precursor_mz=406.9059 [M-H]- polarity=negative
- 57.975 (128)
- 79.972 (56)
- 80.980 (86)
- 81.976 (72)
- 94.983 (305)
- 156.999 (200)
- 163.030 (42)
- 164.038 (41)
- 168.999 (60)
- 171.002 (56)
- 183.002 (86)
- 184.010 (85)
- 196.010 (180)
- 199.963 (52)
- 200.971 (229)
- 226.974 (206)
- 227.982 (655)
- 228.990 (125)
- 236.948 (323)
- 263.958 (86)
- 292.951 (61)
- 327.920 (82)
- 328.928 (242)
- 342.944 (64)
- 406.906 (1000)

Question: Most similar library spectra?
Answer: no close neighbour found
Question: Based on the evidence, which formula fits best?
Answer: C12H9ClN2O4S4
Question: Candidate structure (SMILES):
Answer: S(=O)(=O)(Nc1ccc2nc(S(C)(=O)=O)sc2c1)c1ccc(Cl)s1
Question: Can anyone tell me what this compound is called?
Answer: 5-CHLORO-N-(2-METHANESULFONYL-1,3-BENZOTHIAZOL-6-YL)THIOPHENE-2-SULFONAMIDE
Question: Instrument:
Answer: Orbitrap ID-X, MSn scans merged into one pseudo-MS2
Question: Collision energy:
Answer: merged NCE 20/40/45/60
